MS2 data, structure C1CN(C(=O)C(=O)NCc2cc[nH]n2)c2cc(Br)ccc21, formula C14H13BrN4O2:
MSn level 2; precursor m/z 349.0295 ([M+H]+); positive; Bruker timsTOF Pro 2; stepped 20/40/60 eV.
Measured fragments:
Strong [above 30% of base peak] | 81.045 / 197.992
Medium [5-30%] | 117.057 / 119.074 / 124.051 / 221.028 / 349.028
